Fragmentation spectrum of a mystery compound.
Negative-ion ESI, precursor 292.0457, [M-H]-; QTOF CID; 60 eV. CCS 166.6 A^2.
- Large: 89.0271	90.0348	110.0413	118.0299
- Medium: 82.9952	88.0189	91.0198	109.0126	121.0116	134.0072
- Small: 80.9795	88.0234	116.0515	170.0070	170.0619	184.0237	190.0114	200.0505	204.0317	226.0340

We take [M-H]-, so the intact neutral weighs 292.0457 + 1.0073 = 293.0530 Da.
formula_candidates=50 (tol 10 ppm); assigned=C14H12FNO3S; error=+2.7 ppm; rdbe=9
Going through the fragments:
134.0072 C7H4NS-, loss of C7H7FO3
121.0116 C7H5S-, loss of C7H6FNO3
118.0299 C7H4NO-, loss of C7H7FO2S
110.0413 C6H5FN-, loss of C8H6O3S
90.0348 C6H4N-, loss of C8H7FO3S
89.0271 C6H3N-, loss of C8H8FO3S
88.0189 C6H2N-, loss of C8H9FO3S
Substructures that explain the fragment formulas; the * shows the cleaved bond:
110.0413 *Nc1cc(*)ccc1F
Formula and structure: C14H12FNO3S; CC(C(=O)Nc1cc(C(=O)O)ccc1F)c1ccsc1
